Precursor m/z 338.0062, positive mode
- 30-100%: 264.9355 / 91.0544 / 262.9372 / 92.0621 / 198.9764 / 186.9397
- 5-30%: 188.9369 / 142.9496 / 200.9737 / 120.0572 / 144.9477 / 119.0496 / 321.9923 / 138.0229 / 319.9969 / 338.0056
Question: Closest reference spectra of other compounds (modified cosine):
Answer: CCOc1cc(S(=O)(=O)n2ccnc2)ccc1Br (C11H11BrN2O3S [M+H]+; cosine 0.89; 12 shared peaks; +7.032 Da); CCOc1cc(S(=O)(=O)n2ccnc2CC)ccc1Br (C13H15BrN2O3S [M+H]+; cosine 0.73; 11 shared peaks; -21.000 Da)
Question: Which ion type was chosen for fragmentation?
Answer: [M+H]+
Question: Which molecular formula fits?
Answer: C11H16BrNO4S
Question: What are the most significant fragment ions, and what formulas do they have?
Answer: 262.9372 C8H8BrO3S+, 198.9764 C8H8BrO+, 142.9496 C5H4Br+, 92.0621 C7H8+, 91.0544 C7H7+
Question: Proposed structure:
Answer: CCOc1cc(S(=O)(=O)NCCCO)ccc1Br
Question: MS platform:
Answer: Bruker timsTOF Pro 2
Question: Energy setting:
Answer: stepped 20/40/60 eV
Question: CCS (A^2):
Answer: 167.2
